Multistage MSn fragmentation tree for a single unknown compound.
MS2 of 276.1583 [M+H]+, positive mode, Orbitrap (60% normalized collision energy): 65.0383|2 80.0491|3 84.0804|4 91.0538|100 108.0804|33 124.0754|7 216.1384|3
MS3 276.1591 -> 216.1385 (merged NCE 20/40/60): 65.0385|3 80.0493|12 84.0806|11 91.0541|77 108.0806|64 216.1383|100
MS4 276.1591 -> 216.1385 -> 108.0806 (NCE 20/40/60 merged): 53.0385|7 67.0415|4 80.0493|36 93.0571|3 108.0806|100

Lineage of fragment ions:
C16H22NO3+ -(C2H4O2)-> C14H18NO+ -(C7H8O)-> C7H10N+
1. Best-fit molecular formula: C16H21NO3
2. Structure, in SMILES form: N12CCCC1(C(=O)OC)CC(OCc1ccccc1)C2
